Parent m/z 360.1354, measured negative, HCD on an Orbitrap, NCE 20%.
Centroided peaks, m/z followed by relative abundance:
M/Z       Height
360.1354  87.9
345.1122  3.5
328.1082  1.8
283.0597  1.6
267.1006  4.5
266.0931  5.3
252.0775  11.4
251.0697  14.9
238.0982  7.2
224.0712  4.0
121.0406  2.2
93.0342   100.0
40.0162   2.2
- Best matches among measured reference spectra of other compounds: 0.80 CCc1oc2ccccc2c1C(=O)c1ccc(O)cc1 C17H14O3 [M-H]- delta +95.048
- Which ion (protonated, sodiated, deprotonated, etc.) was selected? [M-H]-
- Possible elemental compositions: C21H19N3O3 (+0.1 ppm), C17H23F3NO2P (+2.3 ppm), C9H22F2N7O4P (-3.4 ppm), C16H19F4N3O2 (+3.7 ppm), C15H30Cl2FNOS (+4.9 ppm); 41 CHNOPSFCl formulas within 5 ppm
- Elemental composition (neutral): C21H19N3O3
- Hydrogen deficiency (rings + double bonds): 14
- Give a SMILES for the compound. COc1ccc(C=NNC(=O)c2cccnc2)cc1COc1ccccc1
